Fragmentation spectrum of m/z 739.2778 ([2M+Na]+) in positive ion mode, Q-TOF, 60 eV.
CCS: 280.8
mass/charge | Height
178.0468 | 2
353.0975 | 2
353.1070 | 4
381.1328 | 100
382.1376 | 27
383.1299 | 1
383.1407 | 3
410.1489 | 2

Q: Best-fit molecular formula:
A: C18H19FN4O3
Q: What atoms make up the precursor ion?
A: C36H38F2N8NaO6+
